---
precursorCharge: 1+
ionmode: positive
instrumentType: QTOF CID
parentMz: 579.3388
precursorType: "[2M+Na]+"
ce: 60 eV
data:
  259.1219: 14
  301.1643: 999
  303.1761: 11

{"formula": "C14H22N4O2", "precursor_ion": "C28H44N8NaO4+", "fragments": "301.1643 C14H22N4NaO2+"}
